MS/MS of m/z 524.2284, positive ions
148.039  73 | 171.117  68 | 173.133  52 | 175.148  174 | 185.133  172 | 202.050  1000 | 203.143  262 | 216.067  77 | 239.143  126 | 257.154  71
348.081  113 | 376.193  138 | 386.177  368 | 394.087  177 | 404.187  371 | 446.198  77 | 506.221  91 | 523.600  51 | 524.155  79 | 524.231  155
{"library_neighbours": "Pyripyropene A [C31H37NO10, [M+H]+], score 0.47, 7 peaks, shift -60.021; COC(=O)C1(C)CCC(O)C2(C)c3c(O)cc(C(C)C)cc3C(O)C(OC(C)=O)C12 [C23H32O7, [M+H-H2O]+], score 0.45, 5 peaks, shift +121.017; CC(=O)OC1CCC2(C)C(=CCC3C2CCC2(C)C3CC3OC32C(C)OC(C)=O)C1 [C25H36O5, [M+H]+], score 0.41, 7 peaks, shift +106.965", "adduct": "[M+H-H2O]+", "neutral_mass": "541.2312", "formula": "C29H35NO9", "neutral_losses": "H2O (water) to 506.221", "smiles": "CC12Oc3cc(-c4cccnc4)oc(=O)c3C(O)C1C1(C)CCC(OC(C)=O)C(C)(COC(C)=O)C1CC2O", "name": "7-deacetylpyripyropene A", "main_genus": "Aspergillus", "instrument": "Orbitrap ID-X", "collision_energy": "20% (normalized)"}
